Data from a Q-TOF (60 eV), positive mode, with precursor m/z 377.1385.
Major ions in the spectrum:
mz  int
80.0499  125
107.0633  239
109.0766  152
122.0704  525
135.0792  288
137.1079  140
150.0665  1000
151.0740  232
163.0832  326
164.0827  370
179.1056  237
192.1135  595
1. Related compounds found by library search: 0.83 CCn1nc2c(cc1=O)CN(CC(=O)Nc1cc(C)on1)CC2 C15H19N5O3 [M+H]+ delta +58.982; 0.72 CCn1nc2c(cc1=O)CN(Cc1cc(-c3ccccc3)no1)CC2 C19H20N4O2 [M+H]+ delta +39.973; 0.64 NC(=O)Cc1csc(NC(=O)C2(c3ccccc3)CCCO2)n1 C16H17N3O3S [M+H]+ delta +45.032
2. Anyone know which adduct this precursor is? [M+H]+
3. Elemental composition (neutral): C18H21ClN4O3
4. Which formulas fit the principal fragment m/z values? 192.1135 C10H14N3O+, 164.0827 C8H10N3O+, 150.0665 C7H8N3O+, 122.0704 C6H8N3+, 109.0766 C6H9N2+
5. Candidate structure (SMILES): CCn1nc2c(cc1=O)CN(CC(=O)Nc1cc(Cl)ccc1OC)CC2
